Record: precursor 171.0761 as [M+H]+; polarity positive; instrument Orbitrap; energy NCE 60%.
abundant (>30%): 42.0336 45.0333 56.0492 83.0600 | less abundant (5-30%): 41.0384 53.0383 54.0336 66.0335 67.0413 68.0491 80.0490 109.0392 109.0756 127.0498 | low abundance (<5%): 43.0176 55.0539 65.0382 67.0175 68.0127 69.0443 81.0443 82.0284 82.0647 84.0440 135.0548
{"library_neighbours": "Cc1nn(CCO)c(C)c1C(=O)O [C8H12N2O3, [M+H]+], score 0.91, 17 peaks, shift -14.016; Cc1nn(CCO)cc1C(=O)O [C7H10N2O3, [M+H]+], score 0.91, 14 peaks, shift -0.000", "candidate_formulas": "C5H12F2N2S (-0.6 ppm), C7H10N2O3 (-1.9 ppm)", "formula": "C7H10N2O3", "precursor_ion": "C7H11N2O3+", "smiles": "Cc1c(C(=O)O)cnn1CCO"}
